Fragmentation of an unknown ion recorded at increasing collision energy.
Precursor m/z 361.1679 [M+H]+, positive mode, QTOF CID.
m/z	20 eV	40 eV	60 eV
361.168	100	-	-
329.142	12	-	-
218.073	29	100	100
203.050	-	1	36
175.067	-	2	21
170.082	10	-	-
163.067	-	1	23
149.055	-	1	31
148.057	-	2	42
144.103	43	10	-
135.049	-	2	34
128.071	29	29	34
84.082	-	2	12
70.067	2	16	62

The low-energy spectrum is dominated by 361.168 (C18H22FN4O3+), the high-energy spectrum by 218.073 (C11H9FN3O+).
Fragments	329.142 C17H18FN4O2+, 218.073 C11H9FN3O+, 175.067 C10H8FN2+, 163.067 C9H8FN2+, 144.103 C7H14NO2+, 128.071 C6H10NO2+, 84.082 C5H10N+, 70.067 C4H8N+
Formula	C18H21FN4O3
Smiles	COC(=O)CC1CCCN1C(=O)Nc1cc(-c2ccc(F)cc2)n(C)n1
